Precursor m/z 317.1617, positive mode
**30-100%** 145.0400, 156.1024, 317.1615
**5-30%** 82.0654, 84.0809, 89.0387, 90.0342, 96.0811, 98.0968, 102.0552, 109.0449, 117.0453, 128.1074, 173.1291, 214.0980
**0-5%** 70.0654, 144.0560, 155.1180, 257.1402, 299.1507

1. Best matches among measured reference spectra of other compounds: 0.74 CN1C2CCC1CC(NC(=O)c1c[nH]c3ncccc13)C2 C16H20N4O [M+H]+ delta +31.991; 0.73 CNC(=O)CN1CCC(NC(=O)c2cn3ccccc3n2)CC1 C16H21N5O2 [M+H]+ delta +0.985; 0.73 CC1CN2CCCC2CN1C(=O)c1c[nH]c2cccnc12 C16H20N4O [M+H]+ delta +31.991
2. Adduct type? [M+H]+
3. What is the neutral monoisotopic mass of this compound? 316.1535
4. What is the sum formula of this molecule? C16H20N4O3
5. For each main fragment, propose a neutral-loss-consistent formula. 173.1291 C8H17N2O2+; 156.1024 C8H14NO2+; 145.0400 C8H5N2O+; 128.1074 C7H14NO+; 102.0552 C4H8NO2+; 98.0968 C6H12N+; 96.0811 C6H10N+; 90.0342 C6H4N+
6. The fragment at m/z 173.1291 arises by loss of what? C8H4N2O
7. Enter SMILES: N1(C(=O)COC)CCC(NC(=O)c2n[nH]c3ccccc23)CC1
8. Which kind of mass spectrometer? Bruker timsTOF Pro 2
9. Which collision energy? 20/40/60 eV combined
10. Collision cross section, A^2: 174.5
